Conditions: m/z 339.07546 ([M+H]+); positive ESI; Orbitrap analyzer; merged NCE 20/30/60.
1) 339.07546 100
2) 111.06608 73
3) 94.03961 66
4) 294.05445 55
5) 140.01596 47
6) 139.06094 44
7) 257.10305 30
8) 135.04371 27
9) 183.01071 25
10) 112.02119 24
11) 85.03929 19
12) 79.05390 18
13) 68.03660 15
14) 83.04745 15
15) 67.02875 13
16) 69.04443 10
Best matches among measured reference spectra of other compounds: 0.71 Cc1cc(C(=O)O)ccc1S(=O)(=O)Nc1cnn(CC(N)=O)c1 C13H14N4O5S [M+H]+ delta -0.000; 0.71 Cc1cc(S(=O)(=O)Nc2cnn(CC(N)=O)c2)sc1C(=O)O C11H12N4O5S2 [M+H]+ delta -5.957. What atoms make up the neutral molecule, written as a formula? C13H14N4O5S. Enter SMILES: Cc1cc(S(=O)(=O)Nc2cnn(CC(N)=O)c2)ccc1C(=O)O.
